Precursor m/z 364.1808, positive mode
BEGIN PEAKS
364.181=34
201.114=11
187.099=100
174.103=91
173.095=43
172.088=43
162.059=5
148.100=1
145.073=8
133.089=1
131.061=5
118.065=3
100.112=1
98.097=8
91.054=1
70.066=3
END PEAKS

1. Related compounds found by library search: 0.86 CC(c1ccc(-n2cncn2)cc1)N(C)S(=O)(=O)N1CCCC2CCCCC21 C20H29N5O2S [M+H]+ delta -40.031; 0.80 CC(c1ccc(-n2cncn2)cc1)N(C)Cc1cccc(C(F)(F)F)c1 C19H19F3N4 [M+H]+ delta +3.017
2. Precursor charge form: [M+H]+
3. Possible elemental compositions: C17H25N5O2S (+1.7 ppm), C15H30N3O3PS (-2.8 ppm), C12H25F4N5OS (+5.3 ppm), C11H25ClF3N7O (-7.2 ppm); 55 CHNOPSFCl formulas within 10 ppm
4. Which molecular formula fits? C17H25N5O2S
5. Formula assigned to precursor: C17H26N5O2S+
6. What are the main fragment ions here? 187.099 C10H11N4+, 174.103 C10H12N3+, 172.088 C10H10N3+
7. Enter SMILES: N1(S(=O)(=O)N(C)C(C)c2ccc(-n3cncn3)cc2)CCCCCC1
8. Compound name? N-methyl-N-{1-[4-(1H-1,2,4-triazol-1-yl)phenyl]ethyl}azepane-1-sulfonamide
9. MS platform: Bruker timsTOF Pro 2
10. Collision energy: 40 eV
11. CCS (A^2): 197.7
